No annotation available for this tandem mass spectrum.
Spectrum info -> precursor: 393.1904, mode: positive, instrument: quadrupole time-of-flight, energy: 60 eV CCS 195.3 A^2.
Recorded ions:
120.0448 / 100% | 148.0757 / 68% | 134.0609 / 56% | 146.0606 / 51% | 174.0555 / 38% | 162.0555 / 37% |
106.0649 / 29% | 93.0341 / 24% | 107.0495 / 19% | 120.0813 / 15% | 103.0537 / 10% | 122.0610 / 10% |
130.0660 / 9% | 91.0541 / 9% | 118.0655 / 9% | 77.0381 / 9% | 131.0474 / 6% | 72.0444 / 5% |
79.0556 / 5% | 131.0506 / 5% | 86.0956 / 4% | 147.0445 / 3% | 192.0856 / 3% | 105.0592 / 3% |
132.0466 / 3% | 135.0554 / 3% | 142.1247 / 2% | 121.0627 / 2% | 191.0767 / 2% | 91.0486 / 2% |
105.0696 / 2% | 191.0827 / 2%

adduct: [M+Na]+
formula: C20H26N4O3
smiles: CCC(CC)NC(=O)C1CN(Cc2noc(C3CC3)n2)c2ccccc2O1
